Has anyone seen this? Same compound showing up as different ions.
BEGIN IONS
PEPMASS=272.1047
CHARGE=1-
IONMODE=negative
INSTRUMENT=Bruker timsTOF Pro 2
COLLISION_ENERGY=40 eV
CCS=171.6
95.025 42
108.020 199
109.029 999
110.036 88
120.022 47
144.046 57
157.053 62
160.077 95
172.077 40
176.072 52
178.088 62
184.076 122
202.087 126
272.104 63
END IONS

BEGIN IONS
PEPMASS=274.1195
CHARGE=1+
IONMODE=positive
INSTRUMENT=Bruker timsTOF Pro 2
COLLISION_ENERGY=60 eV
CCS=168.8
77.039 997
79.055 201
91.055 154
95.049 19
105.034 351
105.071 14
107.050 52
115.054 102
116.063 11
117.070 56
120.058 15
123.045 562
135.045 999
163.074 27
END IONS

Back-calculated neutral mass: 273.1120 from 272.1047 as [M-H]-, 273.1122 from 274.1195 as [M+H]+.
Elemental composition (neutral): C14H15N3O3. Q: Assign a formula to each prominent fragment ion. from the [M-H]- precursor, 178.088 C10H12NO2-; 160.077 C10H10NO-; 110.036 C4H4N3O-; 109.029 C6H5O2-; 108.020 C4H2N3O-. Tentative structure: Oc1cc(NCc2ccc3c(c2)OCCCO3)ncn1.
